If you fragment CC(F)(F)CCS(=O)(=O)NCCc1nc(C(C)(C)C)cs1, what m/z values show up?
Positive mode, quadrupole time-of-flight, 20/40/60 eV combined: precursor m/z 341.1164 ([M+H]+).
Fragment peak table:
strong (>30%): 341.1170 [C13H23F2N2O2S2+] 168.0844 [C9H14NS+]
medium (5-30%): 155.0767 [C8H13NS+] 156.0842 [C8H14NS+] 140.0532 [C7H10NS+] 153.0609 [C8H11NS+] 152.0532 [C8H10NS+]
weak (<5%): 112.0220 [C5H6NS+] 73.0455 [C4H6F+] 100.0221 [C4H6NS+] 321.1106 [C13H22FN2O2S2+] 138.0377 [C7H8NS+]
